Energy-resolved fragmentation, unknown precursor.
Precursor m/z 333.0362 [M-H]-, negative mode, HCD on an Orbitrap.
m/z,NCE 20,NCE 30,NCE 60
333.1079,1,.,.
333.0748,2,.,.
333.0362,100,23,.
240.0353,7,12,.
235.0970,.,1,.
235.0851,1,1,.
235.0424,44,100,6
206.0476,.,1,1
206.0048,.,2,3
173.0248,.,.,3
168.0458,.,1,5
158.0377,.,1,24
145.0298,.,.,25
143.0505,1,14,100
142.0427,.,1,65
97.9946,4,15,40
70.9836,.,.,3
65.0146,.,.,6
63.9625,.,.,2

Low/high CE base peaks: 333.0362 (C15H13N2O3S2-) / 143.0505 (C10H7O-).
Peak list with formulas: 235.0424 C12H11O3S-, 143.0505 C10H7O-, 142.0427 C10H6O-, 97.9946 C3H2N2S-
From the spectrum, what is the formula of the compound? C15H14N2O3S2
Library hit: 4-ethoxy-N-(1,3-thiazol-2-yl)-1-naphthalenesulfonamide
Annotated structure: CCOc1ccc(S(=O)(=O)Nc2nccs2)c2ccccc12
